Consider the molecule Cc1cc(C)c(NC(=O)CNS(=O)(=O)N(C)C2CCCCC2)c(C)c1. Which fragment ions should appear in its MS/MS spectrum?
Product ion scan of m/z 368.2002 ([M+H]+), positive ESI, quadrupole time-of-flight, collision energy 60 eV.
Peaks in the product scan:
**Tall (over 30%)** 136.1124, 134.0969, 147.0923, 119.0858, 176.0946
**Medium (5 to 30%)** 121.0887, 83.0859, 91.0549, 120.0848, 114.1282, 131.0737, 175.0866
Collision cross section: 190.4
